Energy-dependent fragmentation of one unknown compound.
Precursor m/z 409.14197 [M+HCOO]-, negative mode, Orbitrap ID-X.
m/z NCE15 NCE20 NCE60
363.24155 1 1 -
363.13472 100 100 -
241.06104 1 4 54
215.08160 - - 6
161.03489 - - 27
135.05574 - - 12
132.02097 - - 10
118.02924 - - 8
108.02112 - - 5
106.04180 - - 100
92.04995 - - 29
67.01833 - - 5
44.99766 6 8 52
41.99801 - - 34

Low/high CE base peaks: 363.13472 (C21H19N2O4-) / 106.04180 (C7H6O-).
Molecular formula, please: C21H20N2O4
Tentative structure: COc1ccc(CC(=O)Nc2cccc(C(=O)NCc3ccco3)c2)cc1
